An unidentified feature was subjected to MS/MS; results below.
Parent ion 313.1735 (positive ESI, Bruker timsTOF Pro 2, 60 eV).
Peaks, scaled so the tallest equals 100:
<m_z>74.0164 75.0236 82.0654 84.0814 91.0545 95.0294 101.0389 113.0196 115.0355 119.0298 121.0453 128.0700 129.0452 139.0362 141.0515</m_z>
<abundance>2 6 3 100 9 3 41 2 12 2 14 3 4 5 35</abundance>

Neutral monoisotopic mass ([M+H]+): 313.1735 - 1.0073 = 312.1662 Da
There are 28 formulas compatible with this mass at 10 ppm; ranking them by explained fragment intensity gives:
C16H22F2N2O2 +4.1 ppm, 98%
C11H20N8O3 +1.2 ppm, 90%
C19H21FN2O +7.8 ppm, 77%
Peak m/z 95.0294 is consistent with C6H4F+, a subformula of C16H22F2N2O2 but not of C11H20N8O3.
With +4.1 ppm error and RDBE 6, C16H22F2N2O2 fits the fragments better than the alternatives.
Formulas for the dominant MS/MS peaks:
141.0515 C8H7F2+, loss of C8H16N2O2
139.0362 C8H5F2+, loss of C8H18N2O2
121.0453 C8H6F+, loss of C8H17FN2O2
115.0355 C6H5F2+, loss of C10H18N2O2
101.0389 C8H5+, loss of C8H18F2N2O2
91.0545 C7H7+, loss of C9H16F2N2O2; benzyl/tropylium
84.0814 C5H10N+, loss of C11H13F2NO2; tetrahydropyridinium (piperidine type)
82.0654 C5H8N+, loss of C11H15F2NO2
Result: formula C16H22F2N2O2, SMILES CCOC1CCCN(C(=O)NC(C)c2ccc(F)c(F)c2)C1
Closely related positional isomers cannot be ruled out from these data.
